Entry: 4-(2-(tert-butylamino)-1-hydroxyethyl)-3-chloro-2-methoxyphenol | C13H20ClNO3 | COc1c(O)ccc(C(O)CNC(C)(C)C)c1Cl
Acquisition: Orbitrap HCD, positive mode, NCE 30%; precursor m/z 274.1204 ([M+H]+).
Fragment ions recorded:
(57.070;5) = C4H9+ | (132.044;16) = C8H6NO+ | (164.071;3) = C9H10NO2+ | (200.047;100) = C9H11ClNO2+
